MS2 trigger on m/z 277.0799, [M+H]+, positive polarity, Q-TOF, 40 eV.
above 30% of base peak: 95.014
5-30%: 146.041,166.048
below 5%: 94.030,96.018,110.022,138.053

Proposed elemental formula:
C11H11F3N2O3
Which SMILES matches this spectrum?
O=C(NC1CCN(CC(F)(F)F)C1=O)c1ccoc1
